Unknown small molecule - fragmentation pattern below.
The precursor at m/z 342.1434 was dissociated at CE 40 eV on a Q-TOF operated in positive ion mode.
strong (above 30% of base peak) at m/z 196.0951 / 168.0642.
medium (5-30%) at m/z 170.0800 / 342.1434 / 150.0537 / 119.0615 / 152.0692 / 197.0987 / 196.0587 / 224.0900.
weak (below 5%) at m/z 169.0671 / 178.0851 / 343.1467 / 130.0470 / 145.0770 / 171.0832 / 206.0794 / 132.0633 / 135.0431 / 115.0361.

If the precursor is [M+H]+, then M = 342.1434 - 1.0073 = 341.1361 Da.
Taking C16H18F3N3O2 from the 55 candidates at 10 ppm (+3.0 ppm error, RDBE 8).
Fragment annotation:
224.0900 C9H13F3NO2+, loss of C7H6N2
196.0951 C8H13F3NO+, loss of C8H6N2O
196.0587 C7H9F3NO2+, loss of C9H10N2
170.0800 C6H11F3NO+, loss of C10H8N2O
168.0642 C6H9F3NO+, loss of C10H10N2O
152.0692 C6H9F3N+, loss of C10H10N2O2
150.0537 C6H7F3N+, loss of C10H12N2O2
Structural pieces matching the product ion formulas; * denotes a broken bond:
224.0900 *C(C)C(=O)N1CCCC(O)(C(F)(F)F)C1
196.0587 *C(=O)N1CCCC(O)(C(F)(F)F)C1
170.0800 *N1CCCC(O)(C(F)(F)F)C1
168.0642 *N1CCCC(O)(C(F)(F)F)C1
The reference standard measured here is 2-(1H-1,3-benzodiazol-1-yl)-1-[3-hydroxy-3-(trifluoromethyl)piperidin-1-yl]propan-1-one, C16H18F3N3O2, CC(C(=O)N1CCCC(O)(C(F)(F)F)C1)n1cnc2ccccc21.
